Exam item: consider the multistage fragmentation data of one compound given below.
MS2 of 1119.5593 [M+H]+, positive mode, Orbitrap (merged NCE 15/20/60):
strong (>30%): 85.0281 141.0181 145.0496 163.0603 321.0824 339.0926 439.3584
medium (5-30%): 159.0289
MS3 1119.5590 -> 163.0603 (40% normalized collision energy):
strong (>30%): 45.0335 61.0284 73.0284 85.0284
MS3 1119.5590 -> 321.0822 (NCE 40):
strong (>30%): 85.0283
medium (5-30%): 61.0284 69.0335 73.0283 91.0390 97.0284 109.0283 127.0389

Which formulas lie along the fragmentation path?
C54H87O24+ -(C48H76O19)-> C6H11O5+
Composition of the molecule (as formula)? C54H86O24
Structure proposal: CC1(C)CCC2(C(=O)OC3OC(CO)C(O)C(O)C3O)CCC3(C)C(=CCC4C5(C)CCC(OC6OC(C(=O)O)C(OC7OC(CO)C(O)C(O)C7O)C(OC7OC(CO)C(O)C(O)C7O)C6O)C(C)(C)C5CCC43C)C2C1
